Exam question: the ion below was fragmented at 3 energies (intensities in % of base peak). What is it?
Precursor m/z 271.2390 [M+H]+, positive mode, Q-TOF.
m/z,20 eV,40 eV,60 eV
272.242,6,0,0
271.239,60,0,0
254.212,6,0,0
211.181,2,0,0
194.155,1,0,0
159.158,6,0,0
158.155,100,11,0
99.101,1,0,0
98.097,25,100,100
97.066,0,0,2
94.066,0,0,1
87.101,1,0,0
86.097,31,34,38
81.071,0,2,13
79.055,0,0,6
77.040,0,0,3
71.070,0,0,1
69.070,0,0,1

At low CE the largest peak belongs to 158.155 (C9H20NO+); by high CE, 98.097 (C6H12N+) is largest.
1. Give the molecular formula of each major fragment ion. 158.155 C9H20NO+, 98.097 C6H12N+, 86.097 C5H12N+, 81.071 C6H9+
2. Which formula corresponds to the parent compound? C15H30N2O2
3. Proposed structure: CCCOC1CCCN(C(=O)C(N)CC(C)C)CC1
